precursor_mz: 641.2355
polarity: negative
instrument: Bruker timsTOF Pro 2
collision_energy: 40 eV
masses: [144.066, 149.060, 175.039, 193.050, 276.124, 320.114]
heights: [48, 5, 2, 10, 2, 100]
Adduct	[2M-H]-
Formula	C16H19NO6
Smiles	O=C(O)CC1CN(C(=O)Cc2ccc3c(c2)OCCO3)CCO1
